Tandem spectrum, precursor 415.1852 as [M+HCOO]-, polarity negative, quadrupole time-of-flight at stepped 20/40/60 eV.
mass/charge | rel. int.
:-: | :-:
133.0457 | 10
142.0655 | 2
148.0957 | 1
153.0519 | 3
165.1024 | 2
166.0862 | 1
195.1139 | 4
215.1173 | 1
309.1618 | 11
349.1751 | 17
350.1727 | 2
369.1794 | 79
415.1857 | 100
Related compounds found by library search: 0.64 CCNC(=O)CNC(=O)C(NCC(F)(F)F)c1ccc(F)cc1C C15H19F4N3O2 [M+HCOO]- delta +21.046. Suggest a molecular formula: C19H25F3N2O2. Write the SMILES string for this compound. C12CCC(C(CO)C1)N(C(=O)NCC(Cc1ccccc1)C(F)(F)F)C2.
